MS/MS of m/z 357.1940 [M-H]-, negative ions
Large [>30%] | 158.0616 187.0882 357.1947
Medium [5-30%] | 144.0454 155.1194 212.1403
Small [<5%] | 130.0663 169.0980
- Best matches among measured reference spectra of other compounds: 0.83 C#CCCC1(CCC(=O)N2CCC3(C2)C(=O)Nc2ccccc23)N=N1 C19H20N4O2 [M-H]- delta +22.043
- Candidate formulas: C19H26N4O3 (+2.2 ppm), C17H28F2N4S (+2.8 ppm), C11H30N6O5S (+4.0 ppm), C18H30O7 (+5.9 ppm), C16H27F5N2O (-8.6 ppm); 44 CHNOPSFCl formulas within 10 ppm
- Elemental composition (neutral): C19H26N4O3
- Any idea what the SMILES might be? CC(C)CC(NC(=O)CN)C(=O)N1CCC2(C1)C(=O)Nc1ccccc12
- Instrument: Bruker timsTOF Pro 2
- Which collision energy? 20/40/60 eV combined
- Collision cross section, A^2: 186.5
